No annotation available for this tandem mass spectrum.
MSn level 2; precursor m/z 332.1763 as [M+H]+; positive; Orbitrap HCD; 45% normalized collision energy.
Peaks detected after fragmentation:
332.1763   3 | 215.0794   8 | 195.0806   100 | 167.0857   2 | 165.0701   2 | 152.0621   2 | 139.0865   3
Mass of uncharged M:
331.1685
Calculated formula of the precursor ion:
C21H22N3O+
Lost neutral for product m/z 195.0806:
C7H11N3
Predicted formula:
C21H21N3O
Translate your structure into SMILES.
Cn1nc2c(c1NC(=O)c1ccc(Cc3ccccc3)cc1)CCC2
